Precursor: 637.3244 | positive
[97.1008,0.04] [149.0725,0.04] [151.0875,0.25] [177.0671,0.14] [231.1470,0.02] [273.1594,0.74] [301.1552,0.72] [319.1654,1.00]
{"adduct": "[2M+H]+", "neutral_mass": "318.1580", "formula": "C17H22N2O4", "smiles": "CC(=O)Nc1ccc(NC(=O)CC2(C(=O)O)CCCCC2)cc1", "instrument": "Bruker timsTOF Pro 2", "collision_energy": "stepped 20/40/60 eV", "ccs": "249.2"}
